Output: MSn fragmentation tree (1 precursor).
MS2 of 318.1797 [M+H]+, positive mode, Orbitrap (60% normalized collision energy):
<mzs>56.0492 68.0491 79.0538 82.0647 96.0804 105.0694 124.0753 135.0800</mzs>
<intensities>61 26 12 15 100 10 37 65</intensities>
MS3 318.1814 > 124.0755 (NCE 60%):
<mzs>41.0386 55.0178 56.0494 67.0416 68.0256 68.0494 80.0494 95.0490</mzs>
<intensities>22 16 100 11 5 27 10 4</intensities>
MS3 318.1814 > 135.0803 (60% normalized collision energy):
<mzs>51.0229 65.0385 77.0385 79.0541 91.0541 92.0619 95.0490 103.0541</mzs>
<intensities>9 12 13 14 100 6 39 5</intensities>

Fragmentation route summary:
C17H24N3O3+ -(C10H14N2O2)-> C7H10NO+
C17H24N3O3+ -(C8H13N3O2)-> C9H11O+
{"formula": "C17H23N3O3", "smiles": "COc1cc(C)cc(CNC(=O)NC2CC(=O)N(C3CC3)C2)c1"}
